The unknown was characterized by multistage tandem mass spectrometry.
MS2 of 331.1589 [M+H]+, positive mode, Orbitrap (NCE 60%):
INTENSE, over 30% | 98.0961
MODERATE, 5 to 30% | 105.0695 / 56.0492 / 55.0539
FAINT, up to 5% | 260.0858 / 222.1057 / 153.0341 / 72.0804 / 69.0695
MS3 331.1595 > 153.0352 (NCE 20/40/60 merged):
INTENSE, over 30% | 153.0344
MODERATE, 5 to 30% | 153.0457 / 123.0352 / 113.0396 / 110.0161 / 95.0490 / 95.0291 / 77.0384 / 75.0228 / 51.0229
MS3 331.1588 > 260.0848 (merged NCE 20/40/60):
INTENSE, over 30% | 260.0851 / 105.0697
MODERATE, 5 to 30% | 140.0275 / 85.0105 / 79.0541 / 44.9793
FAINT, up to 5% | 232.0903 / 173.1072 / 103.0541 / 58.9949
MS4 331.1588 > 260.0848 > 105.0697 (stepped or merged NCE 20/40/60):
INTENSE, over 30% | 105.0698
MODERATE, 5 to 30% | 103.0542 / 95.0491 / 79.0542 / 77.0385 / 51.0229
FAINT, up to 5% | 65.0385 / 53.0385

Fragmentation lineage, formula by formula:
C17H23N4OS+ -(C11H16NO)-> C6H7N3S+
C17H23N4OS+ -(C4H9N)-> C13H14N3OS+ -(C5H5N3OS)-> C8H9+
FORMULA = C17H22N4OS
SMILES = Cc1ccccc1Cc1n[nH]c(SCCN2CCCC2)nc1=O
